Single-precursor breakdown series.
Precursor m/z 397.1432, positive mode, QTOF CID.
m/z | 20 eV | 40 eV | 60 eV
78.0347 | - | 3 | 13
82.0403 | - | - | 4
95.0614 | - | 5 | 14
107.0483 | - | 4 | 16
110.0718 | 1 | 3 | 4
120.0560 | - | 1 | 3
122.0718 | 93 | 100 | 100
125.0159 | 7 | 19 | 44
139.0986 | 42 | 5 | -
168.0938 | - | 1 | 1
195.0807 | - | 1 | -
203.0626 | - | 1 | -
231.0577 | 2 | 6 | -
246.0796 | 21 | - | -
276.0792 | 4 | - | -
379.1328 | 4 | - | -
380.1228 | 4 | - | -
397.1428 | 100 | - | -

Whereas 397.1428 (C21H22ClN4O2+) is the most intense fragment under gentle conditions, 122.0718 (C6H8N3+) prevails under harsh ones.
Ion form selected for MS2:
[M+H]+
Formula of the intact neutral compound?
C21H21ClN4O2
Best-matching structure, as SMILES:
O=C(Cc1cccc(OCc2ccc(Cl)cc2)c1)NC1(c2nnc[nH]2)CCC1
